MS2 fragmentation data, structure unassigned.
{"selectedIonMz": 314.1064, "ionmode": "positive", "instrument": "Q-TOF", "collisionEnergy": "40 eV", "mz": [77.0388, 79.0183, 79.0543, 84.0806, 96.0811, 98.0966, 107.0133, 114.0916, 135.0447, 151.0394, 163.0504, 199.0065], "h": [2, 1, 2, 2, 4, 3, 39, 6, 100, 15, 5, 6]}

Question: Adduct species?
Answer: [M+H]+
Question: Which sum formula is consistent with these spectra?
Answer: C14H19NO5S
Question: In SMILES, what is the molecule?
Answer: CC1CN(S(=O)(=O)c2ccc3c(c2)OCCO3)CC1CO
Question: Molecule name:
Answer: [(3S,4S)-1-(2,3-dihydro-1,4-benzodioxine-6-sulfonyl)-4-methylpyrrolidin-3-yl]methanol
